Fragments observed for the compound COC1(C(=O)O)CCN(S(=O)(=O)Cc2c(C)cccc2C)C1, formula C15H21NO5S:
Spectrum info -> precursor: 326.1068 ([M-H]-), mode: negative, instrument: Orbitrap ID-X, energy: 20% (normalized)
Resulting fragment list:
mz,intensity,formula
144.0658,79,C6H10NO3-
164.0379,86,C5H10NO3S-
282.1160,73,C14H20NO3S-
326.1059,100,C15H20NO5S-
